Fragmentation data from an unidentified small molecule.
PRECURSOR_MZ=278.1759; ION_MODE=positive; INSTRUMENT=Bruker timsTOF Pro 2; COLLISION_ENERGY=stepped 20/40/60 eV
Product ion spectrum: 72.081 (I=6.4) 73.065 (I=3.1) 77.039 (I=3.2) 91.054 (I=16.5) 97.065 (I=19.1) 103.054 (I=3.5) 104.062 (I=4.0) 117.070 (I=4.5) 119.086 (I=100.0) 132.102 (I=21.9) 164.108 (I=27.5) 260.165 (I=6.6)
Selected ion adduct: [M+H]+
Annotate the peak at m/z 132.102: C6H14NO2+
Empirical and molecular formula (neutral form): C16H23NO3
Substructures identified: carboxylic acid; amide; benzene ring
Assigned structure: CCC(C)(CC(=O)O)NC(=O)Cc1cc(C)ccc1C
